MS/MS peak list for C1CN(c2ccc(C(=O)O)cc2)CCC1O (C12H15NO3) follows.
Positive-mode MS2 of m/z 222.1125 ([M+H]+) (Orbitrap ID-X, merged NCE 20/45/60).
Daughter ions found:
strong (>30%): 222.113 [C12H16NO3+] 150.055 [C8H8NO2+]
medium (5-30%): 204.102 [C12H14NO2+] 176.071 [C10H10NO2+] 148.039 [C8H6NO2+] 106.065 [C7H8N+] 95.049 [C6H7O+] 79.054 [C6H7+] 65.038 [C5H5+] 55.054 [C4H7+]
weak (<5%): 118.065 [C8H8N+] 84.081 [C5H10N+]
